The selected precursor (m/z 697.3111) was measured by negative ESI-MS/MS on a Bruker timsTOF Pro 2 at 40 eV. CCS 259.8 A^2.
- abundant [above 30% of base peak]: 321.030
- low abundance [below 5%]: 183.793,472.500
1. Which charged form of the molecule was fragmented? [2M-H]-
2. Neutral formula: C18H21F2N3O2
